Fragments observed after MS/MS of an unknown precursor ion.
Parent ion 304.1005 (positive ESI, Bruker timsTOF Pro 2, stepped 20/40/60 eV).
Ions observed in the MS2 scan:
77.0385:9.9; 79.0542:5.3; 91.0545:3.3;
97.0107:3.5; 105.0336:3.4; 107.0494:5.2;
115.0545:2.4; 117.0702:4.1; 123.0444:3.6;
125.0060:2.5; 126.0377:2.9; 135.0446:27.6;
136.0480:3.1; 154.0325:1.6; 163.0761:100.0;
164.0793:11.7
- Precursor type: [M+H]+
- Formula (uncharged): C16H17NO3S
- Proposed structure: O=C(Cc1cccs1)NCc1cccc2c1OCCCO2
